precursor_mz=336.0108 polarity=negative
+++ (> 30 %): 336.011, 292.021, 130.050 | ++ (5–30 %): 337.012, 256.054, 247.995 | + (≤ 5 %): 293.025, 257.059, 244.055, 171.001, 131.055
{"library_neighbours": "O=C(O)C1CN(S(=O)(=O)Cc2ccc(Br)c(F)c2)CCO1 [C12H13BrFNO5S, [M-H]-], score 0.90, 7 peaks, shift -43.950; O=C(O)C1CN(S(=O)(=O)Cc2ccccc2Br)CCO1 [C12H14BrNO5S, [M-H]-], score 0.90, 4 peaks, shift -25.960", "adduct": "[M-H]-", "candidate_formulas": "C8H11F4N3O3S2 (+0.8 ppm), C12H13ClFNO5S (-1.8 ppm), C12H14F2NO2PS2 (+2.7 ppm), C12H10ClF2NO6 (+4.8 ppm), C9H12Cl2F3N3O3 (-8.0 ppm); 101 CHNOPSFCl formulas within 10 ppm", "formula": "C12H13ClFNO5S", "precursor_ion": "C12H12ClFNO5S-", "fragments": "292.021 C11H12ClFNO3S-; 247.995 C9H8ClFNO2S-; 130.050 C5H8NO3-", "smiles": "O=C(O)C1CN(S(=O)(=O)Cc2ccc(F)cc2Cl)CCO1", "instrument": "Bruker timsTOF Pro 2", "collision_energy": "20 eV", "ccs": "174.2"}
